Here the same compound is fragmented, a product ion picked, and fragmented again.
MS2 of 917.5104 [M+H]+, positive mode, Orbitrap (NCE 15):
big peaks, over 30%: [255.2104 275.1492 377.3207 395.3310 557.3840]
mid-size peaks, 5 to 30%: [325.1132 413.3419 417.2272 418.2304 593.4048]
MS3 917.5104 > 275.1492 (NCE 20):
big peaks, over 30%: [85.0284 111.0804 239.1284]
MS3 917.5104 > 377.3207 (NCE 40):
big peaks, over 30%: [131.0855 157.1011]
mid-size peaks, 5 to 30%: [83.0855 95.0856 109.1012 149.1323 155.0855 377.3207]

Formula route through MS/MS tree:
C46H77O18+ -(C33H54O12)-> C13H23O6+
Question: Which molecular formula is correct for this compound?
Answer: C46H76O18
Question: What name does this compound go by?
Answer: challenge-130
Question: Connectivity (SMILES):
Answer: CC(C)=C(C)CC(OC1OC(CO)C(O)C(O)C1O)C(C)C1CCC2C3CC=C4CC(OC5OC(COC6OC(CO)C(O)C(O)C6O)C(O)C(O)C5O)CC(O)C4(C)C3CCC12C
